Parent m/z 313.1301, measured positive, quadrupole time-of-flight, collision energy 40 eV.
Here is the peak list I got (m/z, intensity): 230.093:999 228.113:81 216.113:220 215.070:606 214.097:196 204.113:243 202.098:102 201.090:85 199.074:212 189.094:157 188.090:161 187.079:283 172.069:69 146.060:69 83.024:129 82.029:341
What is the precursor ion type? [M+H]+
What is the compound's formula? C16H16N4O3
Compound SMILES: c1ccc(OC)cc1-c1cc(NC(=O)c2cc(C)no2)n(C)n1
